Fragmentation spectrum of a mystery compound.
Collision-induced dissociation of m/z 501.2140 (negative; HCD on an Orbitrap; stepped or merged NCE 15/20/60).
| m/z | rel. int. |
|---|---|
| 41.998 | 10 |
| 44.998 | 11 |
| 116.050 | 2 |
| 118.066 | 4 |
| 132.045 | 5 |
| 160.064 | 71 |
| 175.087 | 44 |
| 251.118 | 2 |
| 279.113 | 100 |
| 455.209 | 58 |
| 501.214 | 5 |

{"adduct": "[M+HCOO]-", "neutral_losses": "CH2O2 (formic acid from the adduct) to 455.209", "formula": "C27H28N4O3", "smiles": "Cc1ccc(CNC(=O)c2cccc(CNC(=O)Nc3ccc4c(c3)CCC(=O)N4C)c2)cc1"}
